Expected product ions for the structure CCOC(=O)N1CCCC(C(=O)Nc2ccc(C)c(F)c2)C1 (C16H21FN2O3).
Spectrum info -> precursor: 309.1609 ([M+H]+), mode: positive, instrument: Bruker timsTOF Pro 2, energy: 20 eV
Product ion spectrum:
(84.0813,7%);(112.0761,9%);(128.0713,11%);(156.1025,56%);(184.0976,38%);(220.1143,4%);(235.1252,14%);(263.1197,100%);(309.1629,6%)
CCS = 172.0
